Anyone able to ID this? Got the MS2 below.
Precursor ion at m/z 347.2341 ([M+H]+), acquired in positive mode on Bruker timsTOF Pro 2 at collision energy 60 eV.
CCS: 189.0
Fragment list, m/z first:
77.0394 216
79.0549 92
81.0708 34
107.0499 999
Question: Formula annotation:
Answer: C20H30N2O3
Question: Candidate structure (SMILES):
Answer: CC(NC(=O)CN(Cc1cccc(O)c1)C1CCC(O)CC1)C1CC1
